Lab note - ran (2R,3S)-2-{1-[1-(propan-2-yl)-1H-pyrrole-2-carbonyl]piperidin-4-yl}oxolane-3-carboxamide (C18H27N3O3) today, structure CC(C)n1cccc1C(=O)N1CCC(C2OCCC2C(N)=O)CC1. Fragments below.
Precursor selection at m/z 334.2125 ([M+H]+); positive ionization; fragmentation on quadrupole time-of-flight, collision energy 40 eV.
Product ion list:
BIG PEAKS, above 30% of base peak | 136.0763 [C8H10NO+],94.0294 [C5H4NO+]
MID-SIZE PEAKS, 5-30% | 199.1449 [C10H19N2O2+]
SMALL PEAKS, below 5% | 182.1178 [C10H16NO2+]
Ion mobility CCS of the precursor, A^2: 175.6
